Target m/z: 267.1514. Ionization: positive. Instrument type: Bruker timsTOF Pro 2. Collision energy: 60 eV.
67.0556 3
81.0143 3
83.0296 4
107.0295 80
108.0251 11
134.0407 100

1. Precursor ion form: [M+H]+
2. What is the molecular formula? C14H19FN2O2
3. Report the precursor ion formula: C14H20FN2O2+
4. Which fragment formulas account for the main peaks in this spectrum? 134.0407 C8H5FN+; 107.0295 C7H4F+; 67.0556 C5H7+
5. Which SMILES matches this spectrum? COCC(C)(CCO)NCc1cc(C#N)ccc1F
